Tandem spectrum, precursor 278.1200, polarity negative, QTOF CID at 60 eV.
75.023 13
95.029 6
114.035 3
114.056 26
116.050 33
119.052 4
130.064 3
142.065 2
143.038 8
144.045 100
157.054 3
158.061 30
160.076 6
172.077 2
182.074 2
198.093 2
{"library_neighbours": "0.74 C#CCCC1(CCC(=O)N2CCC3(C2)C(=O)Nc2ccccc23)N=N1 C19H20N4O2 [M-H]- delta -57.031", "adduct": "[M-H]-", "formula": "C15H18FNO3", "fragments": "160.076 C10H10NO-; 158.061 C10H8NO-; 144.045 C9H6NO-; 143.038 C9H5NO-; 130.064 C9H8N-; 114.056 C5H8NO2-; 95.029 C6H4F-; 75.023 C6H3-", "smiles": "CC(CC(=O)N1CCC(C(=O)O)C1)c1ccccc1F"}
